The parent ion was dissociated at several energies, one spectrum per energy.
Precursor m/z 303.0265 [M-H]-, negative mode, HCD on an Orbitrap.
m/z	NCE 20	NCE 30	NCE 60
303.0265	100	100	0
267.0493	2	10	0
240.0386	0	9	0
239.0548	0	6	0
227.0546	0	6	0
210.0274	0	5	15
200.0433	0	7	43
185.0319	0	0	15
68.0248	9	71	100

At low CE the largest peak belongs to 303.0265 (C11H7ClF3N4O-); by high CE, 68.0248 (C2H2N3-) is largest.
fragments	210.0274 C9H3F3N3-, 68.0248 C2H2N3-
formula	C11H8ClF3N4O
smiles	O=C(CCl)Nc1cc(C(F)(F)F)ccc1-n1cncn1
